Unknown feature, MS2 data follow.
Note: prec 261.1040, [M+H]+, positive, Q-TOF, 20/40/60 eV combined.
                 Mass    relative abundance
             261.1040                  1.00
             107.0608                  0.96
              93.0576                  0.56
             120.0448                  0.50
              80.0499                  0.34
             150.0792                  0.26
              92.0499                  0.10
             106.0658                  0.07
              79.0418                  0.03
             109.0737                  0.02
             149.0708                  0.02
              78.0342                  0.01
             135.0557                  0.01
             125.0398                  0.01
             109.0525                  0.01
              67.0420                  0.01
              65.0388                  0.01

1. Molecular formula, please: C14H13FN2O2
2. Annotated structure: O=C(COc1ccccc1F)NCc1ccncc1
